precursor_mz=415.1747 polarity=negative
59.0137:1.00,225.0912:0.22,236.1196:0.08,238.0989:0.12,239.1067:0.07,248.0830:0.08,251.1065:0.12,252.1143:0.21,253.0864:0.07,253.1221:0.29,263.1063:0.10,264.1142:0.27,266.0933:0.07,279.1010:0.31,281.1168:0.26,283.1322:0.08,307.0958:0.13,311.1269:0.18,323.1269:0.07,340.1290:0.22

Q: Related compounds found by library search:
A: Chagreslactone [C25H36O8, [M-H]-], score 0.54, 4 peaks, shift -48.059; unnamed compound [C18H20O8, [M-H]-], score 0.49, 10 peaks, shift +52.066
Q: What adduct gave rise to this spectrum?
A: [M-H]-
Q: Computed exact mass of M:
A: 416.1835
Q: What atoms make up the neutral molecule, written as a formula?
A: C23H28O7
Q: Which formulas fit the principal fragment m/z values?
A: 281.1168 C18H17O3-, 279.1010 C18H15O3-, 264.1142 C18H16O2-, 253.1221 C17H17O2-, 59.0137 C2H3O2-
Q: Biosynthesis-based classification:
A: Terpenoids; Diterpenoids
Q: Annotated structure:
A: COC(=O)C1(C)C(=O)C=CC2(C)c3c(O)cc(C(C)C)cc3C(O)C(OC(C)=O)C12
Q: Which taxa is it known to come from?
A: Leonurus sibiricus, Chaiturus marrubiastrum
Q: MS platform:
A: Orbitrap ID-X
Q: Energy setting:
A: NCE 60%
